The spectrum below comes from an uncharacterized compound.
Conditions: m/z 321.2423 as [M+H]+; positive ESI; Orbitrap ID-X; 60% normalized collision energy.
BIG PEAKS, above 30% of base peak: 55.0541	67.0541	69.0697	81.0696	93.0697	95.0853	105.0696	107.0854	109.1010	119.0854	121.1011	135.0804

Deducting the [M+H]+ adduct from the precursor gives 321.2423 - 1.0073 = 320.2350 Da.
At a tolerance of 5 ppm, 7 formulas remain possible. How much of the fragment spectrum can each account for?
C18H34F2S +0.3 ppm, 64%
C20H32O3 -0.4 ppm, 100%
C13H32N6OS -2.5 ppm, 64%
m/z 135.0804 unexplained by C18H34F2S; explained by C20H32O3 as C9H11O+.
The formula C20H32O3 best accounts for the observed fragments, at -0.4 ppm and RDBE 5.
The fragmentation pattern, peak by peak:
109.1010 C8H13+, loss of C12H20O3
95.0853 C7H11+, loss of C13H22O3
93.0697 C7H9+, loss of C13H24O3
81.0696 C6H9+, loss of C14H24O3
69.0697 C5H9+, loss of C15H24O3; prenyl cation
67.0541 C5H7+, loss of C15H26O3
55.0541 C4H7+, loss of C16H26O3
Structural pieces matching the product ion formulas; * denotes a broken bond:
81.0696 *CCCC(*)(C)C
So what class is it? Lipids and lipid-like molecules > Prenol lipids > Diterpenoids
We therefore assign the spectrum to C(=O)(O)CC(C)CCC1=C(C)C(=O)CC2C(C)(C)CCCC12C, a compound of formula C20H32O3.
The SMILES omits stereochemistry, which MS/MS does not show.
